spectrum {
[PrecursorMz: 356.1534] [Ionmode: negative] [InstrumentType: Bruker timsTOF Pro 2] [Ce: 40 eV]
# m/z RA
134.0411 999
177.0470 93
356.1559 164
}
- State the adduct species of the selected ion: [M-H]-
- Formula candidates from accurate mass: C10H22ClF2N9O (+0.8 ppm), C18H20FN5O2 (+1.6 ppm), C15H24ClF4N3 (+3.3 ppm), C14H28FNO6S (-4.1 ppm), C19H29Cl2NO (-5.4 ppm); 53 CHNOPSFCl formulas within 10 ppm
- Identify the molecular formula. C18H20FN5O2
- Ion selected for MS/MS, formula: C18H19FN5O2-
- Main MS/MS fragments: 177.0470 C9H6FN2O-; 134.0411 C8H5FN-
- Proposed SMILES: Cn1cnnc1C1CC(O)C(CNC(=O)c2cc3c(F)cccc3[nH]2)C1
